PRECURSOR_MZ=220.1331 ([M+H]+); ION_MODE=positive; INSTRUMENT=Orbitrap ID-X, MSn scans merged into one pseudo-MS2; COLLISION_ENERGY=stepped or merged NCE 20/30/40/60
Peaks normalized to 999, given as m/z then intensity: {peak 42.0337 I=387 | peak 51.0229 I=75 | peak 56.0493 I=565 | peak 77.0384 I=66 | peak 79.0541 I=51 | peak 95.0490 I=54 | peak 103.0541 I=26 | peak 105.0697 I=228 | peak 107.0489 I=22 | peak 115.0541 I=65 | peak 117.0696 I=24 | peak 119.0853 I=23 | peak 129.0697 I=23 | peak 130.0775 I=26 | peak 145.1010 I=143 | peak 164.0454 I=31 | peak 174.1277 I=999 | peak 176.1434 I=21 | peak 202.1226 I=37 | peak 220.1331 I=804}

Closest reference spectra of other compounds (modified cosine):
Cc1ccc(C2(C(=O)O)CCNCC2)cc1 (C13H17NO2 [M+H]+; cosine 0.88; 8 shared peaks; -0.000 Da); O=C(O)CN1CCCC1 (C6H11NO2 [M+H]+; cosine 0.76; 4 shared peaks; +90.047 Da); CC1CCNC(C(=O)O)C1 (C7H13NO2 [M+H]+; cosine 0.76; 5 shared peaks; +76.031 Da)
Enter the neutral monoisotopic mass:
219.1259
What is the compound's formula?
C13H17NO2
MS2 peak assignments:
174.1277 C12H16N+; 145.1010 C11H13+; 105.0697 C8H9+; 56.0493 C3H6N+; 42.0337 C2H4N+
Losses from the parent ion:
CH2O2 (formic acid (or H2O + CO)) to 174.1277
What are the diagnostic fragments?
77.0384 = phenyl
2D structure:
c1c(C)cccc1C1(C(=O)O)CCNCC1
